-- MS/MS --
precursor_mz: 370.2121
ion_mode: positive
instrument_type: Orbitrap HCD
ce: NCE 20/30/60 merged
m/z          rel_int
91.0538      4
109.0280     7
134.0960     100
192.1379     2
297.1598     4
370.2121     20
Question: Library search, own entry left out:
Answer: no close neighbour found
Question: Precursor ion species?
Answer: [M+H]+
Question: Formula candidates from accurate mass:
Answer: C21H27N3O3 (-1.1 ppm), C15H28N7O2P (+1.7 ppm), C14H27N9OS (-3.0 ppm), C15H32ClN3O5 (+4.8 ppm); 21 CHNOPSFCl formulas within 5 ppm
Question: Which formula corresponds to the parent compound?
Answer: C21H27N3O3
Question: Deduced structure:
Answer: c1ccccc1C(C(=O)N1CCC(NC(=O)c2ccoc2C)CC1)N(C)C
